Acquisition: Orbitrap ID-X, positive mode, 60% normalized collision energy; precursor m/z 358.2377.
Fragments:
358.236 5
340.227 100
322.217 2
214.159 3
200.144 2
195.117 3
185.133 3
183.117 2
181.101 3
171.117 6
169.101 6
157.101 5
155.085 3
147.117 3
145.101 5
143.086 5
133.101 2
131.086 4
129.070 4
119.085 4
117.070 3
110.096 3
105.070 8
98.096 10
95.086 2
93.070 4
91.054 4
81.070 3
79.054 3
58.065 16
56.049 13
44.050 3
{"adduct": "[M+H]+", "formula": "C22H31NO3", "smiles": "C=C1C2CC3(C1O)C1CC4C5(C)CCC(O)C4(C1N(CC)C5)C3CC2=O", "name": "Songorine"}
